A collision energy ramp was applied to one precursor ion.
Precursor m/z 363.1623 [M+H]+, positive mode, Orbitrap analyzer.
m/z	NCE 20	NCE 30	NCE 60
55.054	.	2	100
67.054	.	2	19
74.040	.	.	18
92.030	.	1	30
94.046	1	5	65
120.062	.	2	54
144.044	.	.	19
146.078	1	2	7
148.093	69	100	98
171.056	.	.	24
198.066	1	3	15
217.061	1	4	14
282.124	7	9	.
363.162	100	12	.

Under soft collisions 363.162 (C18H21F2N4O2+) leads; under hard collisions 55.054 (C4H7+) leads.
{"fragments": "198.066 C11H8N3O+, 171.056 C10H7N2O+, 148.093 C7H12F2N+, 120.062 C5H8F2N+, 94.046 C3H6F2N+, 92.030 C3H4F2N+, 74.040 C3H5FN+, 67.054 C5H7+", "formula": "C18H20F2N4O2", "smiles": "O=C(NC1CCN(CC(F)F)CC1)c1cnc(Oc2ccccc2)cn1", "name": "N-[1-(2,2-difluoroethyl)piperidin-4-yl]-5-phenoxypyrazine-2-carboxamide"}
